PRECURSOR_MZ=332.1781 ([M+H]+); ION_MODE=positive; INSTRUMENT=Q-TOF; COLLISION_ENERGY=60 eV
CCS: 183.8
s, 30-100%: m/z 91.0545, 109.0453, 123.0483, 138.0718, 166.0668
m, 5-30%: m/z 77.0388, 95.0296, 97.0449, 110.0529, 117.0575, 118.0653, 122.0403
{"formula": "C18H22FN3O2", "smiles": "COc1c(C)cnc(CNC(=O)c2ccc(N(C)C)c(F)c2)c1C", "name": "4-(dimethylamino)-3-fluoro-N-[(4-methoxy-3,5-dimethylpyridin-2-yl)methyl]benzamide"}
